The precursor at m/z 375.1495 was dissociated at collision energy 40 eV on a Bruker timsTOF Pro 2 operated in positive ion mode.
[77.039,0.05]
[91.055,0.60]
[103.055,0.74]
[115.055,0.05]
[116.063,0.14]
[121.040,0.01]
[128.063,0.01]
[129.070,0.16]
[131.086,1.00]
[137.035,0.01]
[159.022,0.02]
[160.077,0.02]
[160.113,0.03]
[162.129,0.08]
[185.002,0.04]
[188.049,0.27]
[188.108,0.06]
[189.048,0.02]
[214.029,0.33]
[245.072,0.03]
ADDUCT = [M+H]+
FORMULA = C18H22N4O3S
FRAGMENTS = 188.108 C12H14NO+, 162.129 C11H16N+, 131.086 C10H11+, 129.070 C10H9+, 116.063 C9H8+, 115.055 C9H7+, 103.055 C8H7+, 91.055 C7H7+
DIAGNOSTIC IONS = 77.039 = phenyl
SMILES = CNS(=O)(=O)c1ccc(NC(=O)N(C)CC2(c3ccccc3)CC2)nc1
NAME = 3-methyl-1-[5-(methylsulfamoyl)pyridin-2-yl]-3-[(1-phenylcyclopropyl)methyl]urea
